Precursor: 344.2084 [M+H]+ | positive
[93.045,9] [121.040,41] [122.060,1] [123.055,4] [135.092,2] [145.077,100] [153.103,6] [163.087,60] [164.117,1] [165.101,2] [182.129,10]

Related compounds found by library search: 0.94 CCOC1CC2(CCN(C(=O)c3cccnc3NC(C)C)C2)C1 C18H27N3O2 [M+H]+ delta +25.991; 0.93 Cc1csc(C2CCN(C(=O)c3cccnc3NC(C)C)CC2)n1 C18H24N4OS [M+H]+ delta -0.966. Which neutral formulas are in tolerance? C18H25N5O2 (+0.9 ppm), C14H30FNO7 (+1.4 ppm), C12H31Cl2N7 (-2.0 ppm), C11H30N5O5P (+7.8 ppm), C14H31ClFN3O3 (-7.8 ppm); 28 CHNOPSFCl formulas within 10 ppm. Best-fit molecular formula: C18H25N5O2. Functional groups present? amide, alcohol, pyridine, pyrrolidine, pyrazole. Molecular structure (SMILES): CC(C)Nc1ncccc1C(=O)N1CC(CO)C(c2cnn(C)c2)C1. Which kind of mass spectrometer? Bruker timsTOF Pro 2. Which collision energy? 40 eV. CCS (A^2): 187.6.
